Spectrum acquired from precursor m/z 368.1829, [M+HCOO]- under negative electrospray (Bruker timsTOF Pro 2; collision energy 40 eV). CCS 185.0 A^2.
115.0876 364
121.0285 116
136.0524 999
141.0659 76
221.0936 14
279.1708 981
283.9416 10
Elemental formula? C16H25N3O4. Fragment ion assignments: 279.1708 C15H23N2O3-, 136.0524 C6H6N3O-, 115.0876 C5H11N2O-. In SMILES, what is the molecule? COc1ccc(CCNC(=O)C(NC(N)=O)C(C)C)cc1OC. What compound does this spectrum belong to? (2S)-2-(carbamoylamino)-N-[2-(3,4-dimethoxyphenyl)ethyl]-3-methylbutanamide.
